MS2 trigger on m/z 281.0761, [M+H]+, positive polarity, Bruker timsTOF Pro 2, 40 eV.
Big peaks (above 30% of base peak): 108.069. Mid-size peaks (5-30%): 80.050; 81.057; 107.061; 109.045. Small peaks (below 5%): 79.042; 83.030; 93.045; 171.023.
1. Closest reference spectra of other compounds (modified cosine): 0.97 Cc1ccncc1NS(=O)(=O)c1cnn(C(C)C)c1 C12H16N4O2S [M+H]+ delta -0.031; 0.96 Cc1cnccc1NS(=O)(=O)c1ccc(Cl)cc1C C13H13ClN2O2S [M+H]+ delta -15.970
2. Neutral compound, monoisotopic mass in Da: 280.0682
3. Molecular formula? C13H13FN2O2S
4. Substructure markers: 109.045 = fluorobenzyl
5. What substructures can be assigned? sulfonamide; benzene ring; pyridine; aryl fluoride
6. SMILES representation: Cc1cnccc1NS(=O)(=O)c1ccc(F)cc1C
